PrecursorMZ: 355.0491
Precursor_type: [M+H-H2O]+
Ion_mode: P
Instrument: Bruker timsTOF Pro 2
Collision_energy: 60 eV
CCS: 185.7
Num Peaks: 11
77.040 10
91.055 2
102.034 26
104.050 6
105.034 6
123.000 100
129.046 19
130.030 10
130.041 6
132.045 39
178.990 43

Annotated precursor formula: C18H12ClN2O4+
Fragmentation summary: 178.990 C9H4ClO2+; 132.045 C8H6NO+; 123.000 C7H4Cl+; 102.034 C7H4N+; 77.040 C6H5+
Deduce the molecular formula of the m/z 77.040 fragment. C6H5+
Which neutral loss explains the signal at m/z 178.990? C9H8N2O2
Do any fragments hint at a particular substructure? 105.034 = benzoyl; 77.040 = phenyl
Molecular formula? C18H13ClN2O5
What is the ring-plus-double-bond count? 13
Functional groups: ester; amide; benzene ring; furan; aryl chloride
So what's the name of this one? [(2-carbamoylphenyl)carbamoyl]methyl 5-chloro-1-benzofuran-2-carboxylate
Can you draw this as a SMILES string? O=C(OCC(=O)Nc1ccccc1C(N)=O)c1cc2cc(Cl)ccc2o1
